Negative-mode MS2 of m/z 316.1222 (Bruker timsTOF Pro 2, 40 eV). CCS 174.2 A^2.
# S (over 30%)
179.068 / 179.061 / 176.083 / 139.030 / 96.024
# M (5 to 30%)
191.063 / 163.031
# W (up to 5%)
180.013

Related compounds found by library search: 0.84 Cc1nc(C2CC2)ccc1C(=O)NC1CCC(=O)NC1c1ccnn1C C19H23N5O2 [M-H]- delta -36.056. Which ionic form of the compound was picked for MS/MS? [M-H]-. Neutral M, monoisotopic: 317.1288. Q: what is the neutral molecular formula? C15H16FN5O2. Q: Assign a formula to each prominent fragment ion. 191.063 C10H8FN2O-; 176.083 C9H10N3O-; 96.024 C5H3FN-. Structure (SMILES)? Cn1nccc1C1NC(=O)CCC1NC(=O)c1ccc(F)cn1.
